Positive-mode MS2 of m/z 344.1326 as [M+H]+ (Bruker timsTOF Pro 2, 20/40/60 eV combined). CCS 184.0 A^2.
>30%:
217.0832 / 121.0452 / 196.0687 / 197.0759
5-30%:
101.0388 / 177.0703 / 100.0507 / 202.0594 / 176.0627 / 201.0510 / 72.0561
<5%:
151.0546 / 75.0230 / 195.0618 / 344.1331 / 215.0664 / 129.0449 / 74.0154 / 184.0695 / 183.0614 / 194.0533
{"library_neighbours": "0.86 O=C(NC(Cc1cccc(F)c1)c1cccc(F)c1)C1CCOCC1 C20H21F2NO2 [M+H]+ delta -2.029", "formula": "C17H15F2N5O", "smiles": "O=C(Cn1cnnn1)NC(Cc1cccc(F)c1)c1cccc(F)c1"}
